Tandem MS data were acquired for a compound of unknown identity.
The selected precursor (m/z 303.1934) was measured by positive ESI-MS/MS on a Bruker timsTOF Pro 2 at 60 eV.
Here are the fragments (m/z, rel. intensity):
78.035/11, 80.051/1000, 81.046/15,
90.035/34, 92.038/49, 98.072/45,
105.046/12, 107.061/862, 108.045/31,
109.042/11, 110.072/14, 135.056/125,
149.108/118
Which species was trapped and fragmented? [M+H]+. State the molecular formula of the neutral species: C15H22N6O. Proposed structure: CCCn1ncc(C(=O)NCc2nnc(C)n2C)c1C1CC1. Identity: 5-cyclopropyl-N-[(4,5-dimethyl-4H-1,2,4-triazol-3-yl)methyl]-1-propyl-1H-pyrazole-4-carboxamide.
